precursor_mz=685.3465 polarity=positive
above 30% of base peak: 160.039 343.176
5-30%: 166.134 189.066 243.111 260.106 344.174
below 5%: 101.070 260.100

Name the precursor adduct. [2M+H]+
If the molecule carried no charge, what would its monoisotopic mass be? 342.1692
Composition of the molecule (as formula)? C18H22N4O3
Output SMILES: N1(C2CCN(C(=O)c3cccc4oc(C)nc34)CC2)CCCNC1=O
Which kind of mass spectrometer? Bruker timsTOF Pro 2
Which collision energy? 60 eV
Collision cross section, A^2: 249.8
